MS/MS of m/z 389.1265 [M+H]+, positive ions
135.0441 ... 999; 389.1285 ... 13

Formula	C20H21ClN2O4
Diagnostic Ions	135.0441 = methylenedioxybenzyl or methoxybenzoyl
Smiles	O=C(COc1ccc(Cl)cc1)N1CCN(Cc2ccc3c(c2)OCO3)CC1
Name	fipexide
Instrument	Orbitrap ID-X
Collision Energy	NCE 15
